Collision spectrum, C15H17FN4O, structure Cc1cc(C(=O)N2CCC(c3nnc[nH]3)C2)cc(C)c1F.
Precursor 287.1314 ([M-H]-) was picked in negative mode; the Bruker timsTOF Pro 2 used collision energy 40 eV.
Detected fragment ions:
287.1326 6 C15H16FN4O-
192.0840 10 C11H11FNO-
165.0700 5
108.0564 100 C5H6N3-
Collision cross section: 179.7
